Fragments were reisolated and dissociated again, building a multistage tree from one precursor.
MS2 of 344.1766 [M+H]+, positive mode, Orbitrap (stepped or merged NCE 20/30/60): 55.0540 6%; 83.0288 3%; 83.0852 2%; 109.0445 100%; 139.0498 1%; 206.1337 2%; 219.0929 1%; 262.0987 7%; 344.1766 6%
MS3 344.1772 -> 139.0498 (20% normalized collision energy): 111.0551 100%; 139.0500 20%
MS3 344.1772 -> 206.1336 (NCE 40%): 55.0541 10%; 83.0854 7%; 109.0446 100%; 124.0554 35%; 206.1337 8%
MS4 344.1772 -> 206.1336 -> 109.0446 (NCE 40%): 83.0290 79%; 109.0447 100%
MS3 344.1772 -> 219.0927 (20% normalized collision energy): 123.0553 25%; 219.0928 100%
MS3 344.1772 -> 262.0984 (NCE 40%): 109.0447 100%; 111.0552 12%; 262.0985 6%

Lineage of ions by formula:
C19H23FN3O2+ -(C13H16FN)-> C6H7N2O2+
C19H23FN3O2+ -(C6H6N2O2)-> C13H17FN+ -(C6H11N)-> C7H6F+
C19H23FN3O2+ -(C6H10)-> C13H13FN3O2+
Question: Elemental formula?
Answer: C19H22FN3O2
Question: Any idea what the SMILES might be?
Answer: Cn1nc(C(=O)N(Cc2ccccc2F)C2CCCCC2)ccc1=O
